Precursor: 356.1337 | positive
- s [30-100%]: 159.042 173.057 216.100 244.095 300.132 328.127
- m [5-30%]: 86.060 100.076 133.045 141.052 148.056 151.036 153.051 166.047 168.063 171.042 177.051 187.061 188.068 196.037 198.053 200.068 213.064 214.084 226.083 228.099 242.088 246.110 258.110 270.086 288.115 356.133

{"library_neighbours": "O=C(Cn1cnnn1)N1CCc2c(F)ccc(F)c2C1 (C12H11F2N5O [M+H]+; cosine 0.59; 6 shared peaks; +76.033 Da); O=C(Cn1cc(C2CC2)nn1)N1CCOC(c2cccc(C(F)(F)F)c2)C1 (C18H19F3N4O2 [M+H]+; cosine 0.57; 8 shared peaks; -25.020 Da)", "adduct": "[M+H]+", "candidate_formulas": "C15H16F3N5O2 (+2.3 ppm), C12H20ClF6N3 (+4.0 ppm), C14H24ClF2N3OS (-9.1 ppm); 74 CHNOPSFCl formulas within 10 ppm", "formula": "C15H16F3N5O2", "fragments": "244.095 C12H13F3NO+, 228.099 C12H13F3N+, 216.100 C11H13F3N+, 173.057 C9H8F3+, 159.042 C8H6F3+", "diagnostic_ions": "100.076 = methylene-morpholinium", "smiles": "CC1COC(c2cccc(C(F)(F)F)c2)CN1C(=O)Cn1cnnn1", "instrument": "Bruker timsTOF Pro 2", "collision_energy": "stepped 20/40/60 eV", "ccs": "172.9"}
